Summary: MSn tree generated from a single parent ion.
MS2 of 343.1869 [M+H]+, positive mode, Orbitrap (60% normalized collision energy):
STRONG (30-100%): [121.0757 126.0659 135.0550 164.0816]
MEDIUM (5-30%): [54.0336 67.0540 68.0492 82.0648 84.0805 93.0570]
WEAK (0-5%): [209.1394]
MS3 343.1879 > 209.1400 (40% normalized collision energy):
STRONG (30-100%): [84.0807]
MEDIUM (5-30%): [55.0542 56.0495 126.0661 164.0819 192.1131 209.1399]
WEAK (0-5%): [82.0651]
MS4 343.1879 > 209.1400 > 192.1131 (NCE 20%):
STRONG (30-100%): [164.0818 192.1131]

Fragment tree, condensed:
C17H23N6O2+ -(C7H6N2O)-> C10H17N4O+ -(H3N)-> C10H14N3O+
Q: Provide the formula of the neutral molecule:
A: C17H22N6O2
Q: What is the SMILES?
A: C1(c2nn(C3CCN(C(=O)NCc4ccncc4)CC3)c(=O)[nH]2)CC1
Q: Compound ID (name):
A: 4-(3-cyclopropyl-5-hydroxy-1H-1,2,4-triazol-1-yl)-N-[(pyridin-4-yl)methyl]piperidine-1-carboxamide
